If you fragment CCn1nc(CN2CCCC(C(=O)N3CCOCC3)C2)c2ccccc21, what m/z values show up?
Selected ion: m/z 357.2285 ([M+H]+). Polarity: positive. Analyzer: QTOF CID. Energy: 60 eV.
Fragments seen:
mass;Abundance;assignment
77.0396;6;C6H5+
104.0507;10;C7H6N+
131.0613;100;C8H7N2+
159.0925;29;C10H11N2+
Collision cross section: 190.0
